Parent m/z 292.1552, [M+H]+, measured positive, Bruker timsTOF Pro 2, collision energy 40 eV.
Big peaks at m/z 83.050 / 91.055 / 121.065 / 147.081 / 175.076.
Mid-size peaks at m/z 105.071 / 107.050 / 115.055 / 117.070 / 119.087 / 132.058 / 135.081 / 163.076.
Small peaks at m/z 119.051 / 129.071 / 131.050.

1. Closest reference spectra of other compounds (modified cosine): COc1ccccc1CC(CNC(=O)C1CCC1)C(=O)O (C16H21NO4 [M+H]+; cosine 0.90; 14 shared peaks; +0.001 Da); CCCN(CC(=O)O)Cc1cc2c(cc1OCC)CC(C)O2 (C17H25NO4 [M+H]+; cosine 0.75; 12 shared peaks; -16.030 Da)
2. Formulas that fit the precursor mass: C16H21NO4 (+3.0 ppm), C14H26FNS2 (-3.9 ppm), C11H22ClN5O2 (+5.9 ppm), C9H18FN7O3 (+8.3 ppm); 18 CHNOPSFCl formulas within 10 ppm
3. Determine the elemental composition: C16H21NO4
4. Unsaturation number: 7
5. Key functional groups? carboxylic acid, amide, methoxy, benzene ring
6. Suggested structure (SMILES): COc1ccccc1CC(CNC(=O)C1CC1C)C(=O)O
